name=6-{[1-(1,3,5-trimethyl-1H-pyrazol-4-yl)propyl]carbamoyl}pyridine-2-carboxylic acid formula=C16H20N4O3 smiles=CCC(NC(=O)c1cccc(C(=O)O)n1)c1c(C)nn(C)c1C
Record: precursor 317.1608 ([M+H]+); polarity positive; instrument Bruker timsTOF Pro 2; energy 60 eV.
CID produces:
78.034:39 94.065:61 95.073:38 109.076:64 111.092:47 123.092:100 135.092:31 151.123:69
Collision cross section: 179.0
